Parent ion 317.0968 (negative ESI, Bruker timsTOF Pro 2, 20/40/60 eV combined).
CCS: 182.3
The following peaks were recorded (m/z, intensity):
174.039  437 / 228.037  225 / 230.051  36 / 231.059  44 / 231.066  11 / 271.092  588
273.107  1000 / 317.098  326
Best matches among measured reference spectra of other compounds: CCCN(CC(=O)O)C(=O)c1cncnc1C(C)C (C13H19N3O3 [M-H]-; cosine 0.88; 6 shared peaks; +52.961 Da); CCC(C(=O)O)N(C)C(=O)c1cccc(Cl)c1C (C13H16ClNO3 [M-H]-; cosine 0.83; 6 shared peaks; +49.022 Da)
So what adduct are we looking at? [M-H]-
Mass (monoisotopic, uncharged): 318.1038
Candidate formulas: C10H17F3N2O6 (+0.6 ppm), C16H18N2O3S (+0.8 ppm), C11H25Cl2N2O2P (+3.2 ppm), C18H19ClO3 (+5.7 ppm); 65 CHNOPSFCl formulas within 10 ppm
Formula: C16H18N2O3S
What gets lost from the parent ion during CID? CO2 (carbon dioxide) to 273.107; CH2O2 (formic acid (or H2O + CO)) to 271.092
Deduced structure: CCCN(CC(=O)O)C(=O)c1cccc(-c2nc(C)cs2)c1
